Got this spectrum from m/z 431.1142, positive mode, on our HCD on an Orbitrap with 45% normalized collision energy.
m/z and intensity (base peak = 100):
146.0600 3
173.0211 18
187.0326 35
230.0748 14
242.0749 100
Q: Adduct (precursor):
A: [M+H]+
Q: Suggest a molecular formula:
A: C21H17F3N4OS
Q: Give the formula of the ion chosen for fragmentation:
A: C21H18F3N4OS+
Q: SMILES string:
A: CCc1nn2c(CNC(=O)c3ccc(C(F)(F)F)cc3)c(-c3ccccc3)nc2s1
Q: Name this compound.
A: N-({2-ETHYL-6-PHENYLIMIDAZO[2,1-B][1,3,4]THIADIAZOL-5-YL}METHYL)-4-(TRIFLUOROMETHYL)BENZAMIDE
